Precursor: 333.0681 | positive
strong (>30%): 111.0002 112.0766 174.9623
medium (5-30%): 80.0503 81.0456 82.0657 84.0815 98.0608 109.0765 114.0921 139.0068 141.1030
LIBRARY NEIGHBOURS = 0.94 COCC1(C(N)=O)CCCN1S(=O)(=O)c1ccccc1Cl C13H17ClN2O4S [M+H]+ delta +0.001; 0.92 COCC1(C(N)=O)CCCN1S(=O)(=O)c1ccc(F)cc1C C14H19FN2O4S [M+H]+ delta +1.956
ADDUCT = [M+H]+
NEUTRAL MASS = 332.0598
FORMULA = C13H17ClN2O4S
PRECURSOR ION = C13H18ClN2O4S+
SMILES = COCC1(C(N)=O)CCCN1S(=O)(=O)c1ccc(Cl)cc1
NAME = 1-(4-chlorobenzenesulfonyl)-2-(methoxymethyl)pyrrolidine-2-carboxamide
INSTRUMENT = Bruker timsTOF Pro 2
COLLISION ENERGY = 40 eV
CCS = 168.7
